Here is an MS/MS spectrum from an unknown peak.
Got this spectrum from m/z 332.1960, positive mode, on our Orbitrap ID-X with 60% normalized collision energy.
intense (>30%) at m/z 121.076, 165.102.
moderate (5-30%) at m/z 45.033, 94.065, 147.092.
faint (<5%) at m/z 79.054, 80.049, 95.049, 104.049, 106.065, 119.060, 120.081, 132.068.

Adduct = [M+H]+
Formula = C18H25N3O3
Smiles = COc1ccc(OC)c(CNC2CCCc3c2cnn3CCO)c1
